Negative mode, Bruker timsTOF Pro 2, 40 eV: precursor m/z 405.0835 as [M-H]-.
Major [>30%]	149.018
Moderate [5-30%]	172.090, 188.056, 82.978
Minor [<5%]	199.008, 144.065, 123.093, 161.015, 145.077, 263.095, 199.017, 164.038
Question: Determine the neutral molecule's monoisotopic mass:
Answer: 406.0911
Question: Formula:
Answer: C18H16F2N4O3S
Question: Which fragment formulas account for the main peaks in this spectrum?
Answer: 149.018 C7H5N2S-; 123.093 C7H11N2-; 82.978 CHF2S-
Question: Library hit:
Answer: methyl 2-(2-{2-[(difluoromethyl)sulfanyl]-1H-1,3-benzodiazol-1-yl}acetamido)-2-(pyridin-2-yl)acetate
Question: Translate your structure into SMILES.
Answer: COC(=O)C(NC(=O)Cn1c(SC(F)F)nc2ccccc21)c1ccccn1
